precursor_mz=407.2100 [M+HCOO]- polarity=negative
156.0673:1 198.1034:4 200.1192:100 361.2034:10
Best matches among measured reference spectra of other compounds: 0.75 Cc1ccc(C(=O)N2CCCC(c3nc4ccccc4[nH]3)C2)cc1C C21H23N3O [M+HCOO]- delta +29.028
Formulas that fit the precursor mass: C22H26N4O (+3.1 ppm), C19H36ClO2P (-6.5 ppm), C15H23FN10 (+7.4 ppm); 35 CHNOPSFCl formulas within 10 ppm
Elemental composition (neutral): C22H26N4O
Fragment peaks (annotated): 361.2034 C22H25N4O-; 200.1192 C12H14N3-; 198.1034 C12H12N3-
Which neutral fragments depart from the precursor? CH2O2 (formic acid from the adduct) to 361.2034
Unsaturation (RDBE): 12
Annotated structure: c1cccc2nc(C3CCN(C(=O)NC(C)c4ccccc4C)CC3)[nH]c12
MS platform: Bruker timsTOF Pro 2
Which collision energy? stepped 20/40/60 eV
CCS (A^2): 280.2
